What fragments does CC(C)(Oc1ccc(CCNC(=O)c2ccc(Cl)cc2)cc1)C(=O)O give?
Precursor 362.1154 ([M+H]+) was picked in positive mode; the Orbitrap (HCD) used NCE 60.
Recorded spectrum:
59.0488:6(C3H7O+) 91.0538:9(C7H7+) 93.0695:16(C7H9+) 103.0538:11(C8H7+) 121.0644:78(C8H9O+) 129.0098:12 138.9941:100(C7H4ClO+) 139.0056:14
